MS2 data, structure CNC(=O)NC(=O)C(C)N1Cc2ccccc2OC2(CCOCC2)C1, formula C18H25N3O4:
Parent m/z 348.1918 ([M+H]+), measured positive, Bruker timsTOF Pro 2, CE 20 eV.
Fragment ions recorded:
(317.150;1.000)(C17H21N2O4+) (211.108;0.229)(C10H15N2O3+) (348.192;0.089)(C18H26N3O4+) (291.171;0.060)(C16H23N2O3+)
(246.150;0.047)(C15H20NO2+) (185.129;0.045)(C9H17N2O2+) (107.050;0.030)(C7H7O+)
